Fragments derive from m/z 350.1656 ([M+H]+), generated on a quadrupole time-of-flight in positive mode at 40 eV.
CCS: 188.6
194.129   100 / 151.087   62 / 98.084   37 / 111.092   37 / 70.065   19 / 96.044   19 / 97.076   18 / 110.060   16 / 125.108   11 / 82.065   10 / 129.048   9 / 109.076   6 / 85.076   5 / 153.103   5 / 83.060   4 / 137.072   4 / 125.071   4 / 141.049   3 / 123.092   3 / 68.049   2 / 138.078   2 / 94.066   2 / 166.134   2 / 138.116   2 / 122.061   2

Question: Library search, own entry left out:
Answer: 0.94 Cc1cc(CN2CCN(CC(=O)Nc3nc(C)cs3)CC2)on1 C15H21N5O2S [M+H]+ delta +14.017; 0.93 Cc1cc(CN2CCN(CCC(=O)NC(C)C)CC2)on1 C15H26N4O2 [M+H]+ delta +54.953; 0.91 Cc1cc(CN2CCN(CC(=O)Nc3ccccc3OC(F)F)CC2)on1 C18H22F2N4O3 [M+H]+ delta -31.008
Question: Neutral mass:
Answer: 349.1572
Question: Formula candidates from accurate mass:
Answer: C10H22F3N5O5 (+2.9 ppm), C16H23N5O2S (+3.1 ppm), C14H25FN3O4P (+4.7 ppm), C13H19N9O3 (-7.9 ppm), C16H20FN5O3 (+9.5 ppm); 50 CHNOPSFCl formulas within 10 ppm
Question: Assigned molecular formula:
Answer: C16H23N5O2S
Question: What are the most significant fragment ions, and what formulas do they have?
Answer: 194.129 C10H16N3O+, 151.087 C8H11N2O+, 111.092 C6H11N2+, 98.084 C5H10N2+, 70.065 C4H8N+
Question: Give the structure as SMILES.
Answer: Cc1cc(CN2CCN(CC(=O)Nc3nc(C)c(C)s3)CC2)on1
